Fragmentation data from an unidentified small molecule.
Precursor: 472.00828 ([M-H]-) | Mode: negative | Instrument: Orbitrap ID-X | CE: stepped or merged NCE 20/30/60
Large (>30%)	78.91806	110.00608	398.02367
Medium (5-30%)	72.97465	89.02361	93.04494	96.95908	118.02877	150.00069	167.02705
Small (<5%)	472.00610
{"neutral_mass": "473.0157", "formula": "C19H16BrN5O3S", "groups": "ester; amide; thioether; benzene ring; pyridine; pyrazole; aryl bromide", "smiles": "Cn1ncc(Br)c1C(=O)Oc1cccc(C=NNC(=O)CSc2ccccn2)c1"}
